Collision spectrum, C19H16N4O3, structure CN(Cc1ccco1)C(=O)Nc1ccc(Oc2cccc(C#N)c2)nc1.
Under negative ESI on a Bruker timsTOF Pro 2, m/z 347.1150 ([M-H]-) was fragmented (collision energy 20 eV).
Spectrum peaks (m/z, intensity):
Major (over 30%): 110.0611 [C6H8NO-] 347.1156 [C19H15N4O3-]
Moderate (5 to 30%): 304.1096 [C18H14N3O2-]
Minor (up to 5%): 236.0462 [C13H6N3O2-]
Ion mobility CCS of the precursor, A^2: 192.3
